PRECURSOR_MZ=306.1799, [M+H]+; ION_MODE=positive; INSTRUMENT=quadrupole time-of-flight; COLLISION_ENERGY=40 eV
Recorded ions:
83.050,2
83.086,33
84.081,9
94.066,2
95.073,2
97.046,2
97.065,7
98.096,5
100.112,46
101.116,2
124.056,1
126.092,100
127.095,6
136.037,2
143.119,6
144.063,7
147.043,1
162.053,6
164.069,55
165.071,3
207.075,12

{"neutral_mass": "305.1715", "precursor_ion": "C14H23F3N3O+", "fragments": "207.075 C8H10F3N2O+, 164.069 C7H9F3N+, 162.053 C7H7F3N+, 126.092 C7H12NO+, 100.112 C6H14N+, 97.065 C6H9O+, 84.081 C5H10N+, 83.086 C6H11+", "formula": "C14H22F3N3O", "rdbe": "4", "smiles": "CC1CCN(C(=O)NCC23CNCC2(C(F)(F)F)C3)CC1", "name": "rac-4-methyl-N-{[(1R,5S)-5-(trifluoromethyl)-3-azabicyclo[3.1.0]hexan-1-yl]methyl}piperidine-1-carboxamide"}
